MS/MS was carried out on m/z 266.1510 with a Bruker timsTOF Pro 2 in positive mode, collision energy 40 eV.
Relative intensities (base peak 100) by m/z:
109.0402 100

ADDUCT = [M+H]+
CANDIDATE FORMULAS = C10H20FN3O4 (-0.2 ppm), C12H24ClNO3 (-2.8 ppm), C13H19N3O3 (+4.1 ppm), C7H20N7O2P (+8.0 ppm), C10H23N3O3S (-8.6 ppm); 11 CHNOPSFCl formulas within 10 ppm
FORMULA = C13H19N3O3
FRAGMENTS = 109.0402 C5H5N2O+
SMILES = Cn1cc(C(=O)N2CCCC(CCC(=O)O)C2)cn1
